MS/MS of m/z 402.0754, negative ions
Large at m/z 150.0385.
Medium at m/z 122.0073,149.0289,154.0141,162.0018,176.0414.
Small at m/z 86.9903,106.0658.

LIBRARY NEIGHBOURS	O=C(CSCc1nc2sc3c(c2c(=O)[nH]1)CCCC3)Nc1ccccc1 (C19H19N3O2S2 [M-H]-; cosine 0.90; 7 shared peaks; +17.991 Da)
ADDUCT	[M-H]-
FORMULA	C19H18FN3O2S2
FRAGMENTS	176.0414 C9H8N2S-; 162.0018 C8H4NOS-; 154.0141 C7H5FNS-; 150.0385 C8H8NS-; 106.0658 C7H8N-
SMILES	O=C(CSCc1nc2sc3c(c2c(=O)[nH]1)CCCC3)Nc1ccc(F)cc1
INSTRUMENT	Bruker timsTOF Pro 2
COLLISION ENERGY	60 eV
CCS	195.6
